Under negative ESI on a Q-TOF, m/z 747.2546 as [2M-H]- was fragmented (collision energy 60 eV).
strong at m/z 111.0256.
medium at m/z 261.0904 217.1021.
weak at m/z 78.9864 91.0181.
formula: C16H23FN2O5S
fragments: 111.0256 C6H4FO-
smiles: CS(=O)(=O)N1CCC(N(CCOc2ccc(F)cc2)CC(=O)O)CC1
name: 2-{[2-(4-fluorophenoxy)ethyl](1-methanesulfonylpiperidin-4-yl)amino}acetic acid
